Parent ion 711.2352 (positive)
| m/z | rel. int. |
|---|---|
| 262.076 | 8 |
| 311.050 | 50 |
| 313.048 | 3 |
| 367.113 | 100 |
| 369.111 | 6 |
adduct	[2M+Na]+
formula	C15H24N2O3S2
rdbe	5
smiles	CC(C)(C)S(=O)Cc1cccc(NS(=O)(=O)N2CCCC2)c1
instrument	Bruker timsTOF Pro 2
collision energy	stepped 20/40/60 eV
ccs	251.3
